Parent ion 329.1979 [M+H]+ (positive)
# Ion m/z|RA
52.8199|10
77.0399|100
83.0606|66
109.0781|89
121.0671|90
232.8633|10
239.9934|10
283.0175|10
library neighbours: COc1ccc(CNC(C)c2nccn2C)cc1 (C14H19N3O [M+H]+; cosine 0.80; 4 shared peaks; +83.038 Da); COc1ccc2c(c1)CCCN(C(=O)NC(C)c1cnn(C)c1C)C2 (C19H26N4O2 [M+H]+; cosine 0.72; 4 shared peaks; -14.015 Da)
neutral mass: 328.1899
candidate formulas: C12H30Cl2N6 (-0.8 ppm), C15H25FN4O3 (-1.4 ppm), C18H24N4O2 (+2.1 ppm), C16H23F3N4 (+9.6 ppm); 29 CHNOPSFCl formulas within 10 ppm
formula: C18H24N4O2
diagnostic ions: 77.0399 = phenyl
rdbe: 9
groups: amide, methoxy, benzene ring, piperazine, pyrazole
smiles: COc1ccc(CCC(=O)N2CCN(c3cnn(C)c3)CC2)cc1
instrument: Bruker timsTOF Pro 2
collision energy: 60 eV
ccs: 171.8
